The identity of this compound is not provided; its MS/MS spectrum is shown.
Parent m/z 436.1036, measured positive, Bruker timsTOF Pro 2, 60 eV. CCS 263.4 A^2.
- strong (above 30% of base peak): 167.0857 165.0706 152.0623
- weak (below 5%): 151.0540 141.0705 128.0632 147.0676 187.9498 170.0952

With [M+H]+ as the ion type, we get M = 436.1036 - 1.0073 = 435.0963.
Elemental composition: C23H22BrN3O, +3.9 ppm, RDBE 14.
Interpreting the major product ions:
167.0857 C13H11+, loss of C10H12BrN3O
165.0706 C13H9+, loss of C10H14BrN3O
141.0705 C11H9+, loss of C12H14BrN3O
Explained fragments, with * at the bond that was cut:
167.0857 *C(c1ccccc1)c1ccccc1
165.0706 *C(c1ccccc1)c1ccccc1
What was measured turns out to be O=C(c1cncc(Br)c1)N1CCN(C(c2ccccc2)c2ccccc2)CC1, i.e. C23H22BrN3O.
